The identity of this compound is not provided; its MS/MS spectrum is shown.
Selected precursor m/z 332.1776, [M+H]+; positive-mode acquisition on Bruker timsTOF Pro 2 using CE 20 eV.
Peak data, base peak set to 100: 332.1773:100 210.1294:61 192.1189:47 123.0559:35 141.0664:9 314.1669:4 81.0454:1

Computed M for [M+H]+: 332.1776 - 1.0073 = 331.1703
36 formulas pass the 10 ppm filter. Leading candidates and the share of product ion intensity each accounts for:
C15H23F2N3O3 -1.3 ppm, 100%
C18H22FN3O2 +2.2 ppm, 100%
C11H19F2N9O +6.8 ppm, 94%
C13H25N5O3S +7.6 ppm, 100%
C15H26FN3O2S -8.0 ppm, 98%
Fragment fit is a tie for C18H22FN3O2 and C15H23F2N3O3. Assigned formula C18H22FN3O2 (+2.2 ppm, RDBE 9).
Working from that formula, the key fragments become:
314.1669 C18H21FN3O+, loss of water (H2O)
210.1294 C12H17FNO+, loss of C6H6N2O
192.1189 C12H15FN+, loss of C6H8N2O2
Suggested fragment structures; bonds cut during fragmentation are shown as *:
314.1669 *C1(Cc2ccccc2F)CCN(C(=O)CCc2cnc[nH]2)CC1
210.1294 *N1CCC(O)(Cc2ccccc2F)CC1
192.1189 *N1CCC(*)(Cc2ccccc2F)CC1
Correct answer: O=C(CCc1cnc[nH]1)N1CCC(O)(Cc2ccccc2F)CC1 with formula C18H22FN3O2
